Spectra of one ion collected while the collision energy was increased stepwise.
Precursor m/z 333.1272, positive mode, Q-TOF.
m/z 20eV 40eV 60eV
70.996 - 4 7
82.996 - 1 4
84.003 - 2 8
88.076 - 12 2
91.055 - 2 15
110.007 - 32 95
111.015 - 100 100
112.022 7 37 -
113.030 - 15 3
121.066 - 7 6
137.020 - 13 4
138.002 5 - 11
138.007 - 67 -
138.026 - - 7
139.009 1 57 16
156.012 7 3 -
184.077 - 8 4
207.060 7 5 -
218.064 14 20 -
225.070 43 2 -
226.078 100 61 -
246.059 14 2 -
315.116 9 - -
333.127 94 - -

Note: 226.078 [C10H14N2O2S+] is the top peak at low CE, replaced by 111.015 [C5H5NS+] once the energy is high.
ADDUCT	[M+H]+
FRAGMENTS	246.059 C13H12NO2S+, 226.078 C10H14N2O2S+, 225.070 C10H13N2O2S+, 218.064 C12H12NOS+, 139.009 C6H5NOS+, 138.002 C6H4NOS+, 113.030 C5H7NS+, 112.022 C5H6NS+
FORMULA	C17H20N2O3S
SMILES	c1sc(COc2ccc(C)cc2)nc1CC(=O)NC1CC(O)C1
